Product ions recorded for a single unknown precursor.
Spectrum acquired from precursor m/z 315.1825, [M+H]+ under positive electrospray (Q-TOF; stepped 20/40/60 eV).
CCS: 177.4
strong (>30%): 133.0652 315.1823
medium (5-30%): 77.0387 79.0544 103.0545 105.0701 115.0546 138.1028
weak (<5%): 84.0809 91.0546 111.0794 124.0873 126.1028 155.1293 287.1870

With [M+H]+ as the ion type, we get M = 315.1825 - 1.0073 = 314.1752.
Within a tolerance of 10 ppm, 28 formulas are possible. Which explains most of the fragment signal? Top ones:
C14H23FN4O3 -0.6 ppm, 95%
C15H27N2O3P -2.2 ppm, 84%
C17H22N4O2 +3.0 ppm, 100%
C14H26N4O2S -7.7 ppm, 95%
C10H19FN10O +7.9 ppm, 99%
Consensus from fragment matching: C17H22N4O2 (+3.0 ppm error, RDBE 9).
Formulas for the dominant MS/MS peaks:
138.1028 C7H12N3+, loss of C10H11NO2
133.0652 C9H9O+, loss of C8H14N4O
115.0546 C9H7+, loss of C8H16N4O2
105.0701 C8H9+, loss of C9H14N4O2
103.0545 C8H7+, loss of C9H16N4O2
79.0544 C6H7+, loss of C11H16N4O2
77.0387 C6H5+, loss of C11H18N4O2; phenyl
The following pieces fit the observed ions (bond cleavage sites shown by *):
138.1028 *Cc1nnc(C(C)C)n1C
133.0652 *C1OCCc2ccccc21
105.0701 *CCc1ccccc1*
103.0545 *CCc1ccccc1*
Assigned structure CC(C)c1nnc(CNC(=O)C2OCCc3ccccc32)n1C; molecular formula C17H22N4O2.
